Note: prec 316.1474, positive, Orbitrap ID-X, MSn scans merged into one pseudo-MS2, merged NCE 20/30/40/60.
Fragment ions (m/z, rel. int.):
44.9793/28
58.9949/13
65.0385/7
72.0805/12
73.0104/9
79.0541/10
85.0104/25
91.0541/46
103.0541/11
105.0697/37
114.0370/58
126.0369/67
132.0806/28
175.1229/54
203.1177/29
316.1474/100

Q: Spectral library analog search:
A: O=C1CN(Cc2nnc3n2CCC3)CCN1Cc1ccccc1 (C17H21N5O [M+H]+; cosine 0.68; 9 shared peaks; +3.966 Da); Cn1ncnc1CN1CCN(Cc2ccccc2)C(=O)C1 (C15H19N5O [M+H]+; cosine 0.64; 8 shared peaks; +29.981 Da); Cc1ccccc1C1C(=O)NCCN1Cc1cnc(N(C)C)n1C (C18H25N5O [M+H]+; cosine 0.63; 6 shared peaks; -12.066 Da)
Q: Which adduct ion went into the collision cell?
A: [M+H]+
Q: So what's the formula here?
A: C17H21N3OS
Q: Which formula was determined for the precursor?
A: C17H22N3OS+
Q: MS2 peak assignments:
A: 203.1177 C12H15N2O+, 175.1229 C11H15N2+, 132.0806 C9H10N+, 126.0369 C6H8NS+, 114.0370 C5H8NS+, 105.0697 C8H9+, 91.0541 C7H7+, 72.0805 C4H10N+
Q: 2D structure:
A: Cc1nc(C)c(CN2CCN(Cc3ccccc3)C(=O)C2)s1
